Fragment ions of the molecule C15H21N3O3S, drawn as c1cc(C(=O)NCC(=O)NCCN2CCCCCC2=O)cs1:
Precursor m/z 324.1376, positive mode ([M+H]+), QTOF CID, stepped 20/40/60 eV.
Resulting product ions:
mass = [82.9947,101.1076,110.9903,140.1074,143.1549,157.1338,168.0120,324.1366];
i = [3,5,32,100,51,26,3,5];
label = ["C4H3S+","C5H13N2+","C5H3OS+","C8H14NO+","C8H19N2+","C8H17N2O+","C7H6NO2S+","C15H22N3O3S+"]
Collision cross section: 170.4
